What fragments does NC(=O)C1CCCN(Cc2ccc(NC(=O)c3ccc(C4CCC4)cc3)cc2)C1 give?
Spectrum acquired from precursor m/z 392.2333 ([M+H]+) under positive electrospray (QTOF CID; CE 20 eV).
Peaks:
264.139 100 C18H18NO+
392.234 36 C24H30N3O2+
129.103 19 C6H13N2O+
159.081 17 C11H11O+
